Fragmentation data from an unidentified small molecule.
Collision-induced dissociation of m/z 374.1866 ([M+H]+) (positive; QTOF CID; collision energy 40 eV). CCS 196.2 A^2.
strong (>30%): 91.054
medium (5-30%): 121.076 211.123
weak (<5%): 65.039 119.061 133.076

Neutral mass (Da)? 373.1790. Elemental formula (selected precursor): C23H24N3O2+. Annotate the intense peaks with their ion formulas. 211.123 C14H15N2+; 121.076 C7H9N2+; 91.054 C7H7+. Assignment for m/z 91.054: C7H7+. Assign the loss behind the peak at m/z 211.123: C9H9NO2. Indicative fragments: 91.054 = benzyl/tropylium. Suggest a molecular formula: C23H23N3O2. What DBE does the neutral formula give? 14. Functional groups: amide, benzene ring, pyrazole. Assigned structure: c12ccccc1CC(C(=O)NC1CCCc3c1cnn3Cc1ccccc1)O2.
